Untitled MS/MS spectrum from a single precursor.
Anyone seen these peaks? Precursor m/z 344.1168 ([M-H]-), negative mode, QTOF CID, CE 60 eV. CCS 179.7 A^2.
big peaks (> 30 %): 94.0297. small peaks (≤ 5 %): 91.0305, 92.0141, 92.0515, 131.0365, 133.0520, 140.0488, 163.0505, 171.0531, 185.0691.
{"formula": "C18H20ClN3O2", "smiles": "O=C(c1cccc(=O)[nH]1)N1CCCN(Cc2ccc(Cl)cc2)CC1"}
